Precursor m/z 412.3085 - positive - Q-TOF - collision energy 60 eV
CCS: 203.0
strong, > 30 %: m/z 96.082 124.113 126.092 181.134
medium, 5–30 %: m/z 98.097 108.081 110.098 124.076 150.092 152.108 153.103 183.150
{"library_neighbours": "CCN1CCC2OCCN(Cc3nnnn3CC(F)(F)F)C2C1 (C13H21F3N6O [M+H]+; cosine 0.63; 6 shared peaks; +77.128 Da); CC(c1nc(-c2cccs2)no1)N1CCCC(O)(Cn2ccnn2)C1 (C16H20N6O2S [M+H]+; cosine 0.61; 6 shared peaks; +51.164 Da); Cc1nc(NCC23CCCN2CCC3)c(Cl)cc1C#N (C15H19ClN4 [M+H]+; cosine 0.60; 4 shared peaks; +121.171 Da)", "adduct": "[M+H]+", "formula": "C24H37N5O", "groups": "amide; tertiary amine; benzene ring; piperidine; imidazole", "smiles": "Cn1c(CCN2CCC(C(=O)NCCCN3CCCCC3)CC2)nc2ccccc21"}
